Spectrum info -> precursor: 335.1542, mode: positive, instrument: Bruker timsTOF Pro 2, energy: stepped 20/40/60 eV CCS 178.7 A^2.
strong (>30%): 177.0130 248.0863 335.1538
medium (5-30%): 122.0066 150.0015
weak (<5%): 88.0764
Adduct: [M+H]+. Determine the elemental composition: C16H22N4O2S. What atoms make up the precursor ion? C16H23N4O2S+. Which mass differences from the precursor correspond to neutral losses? C4H9NO (morpholine) to 248.0863. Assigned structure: CC(C)(CNC(=O)c1c[nH]nc1-c1ccsc1)N1CCOCC1.
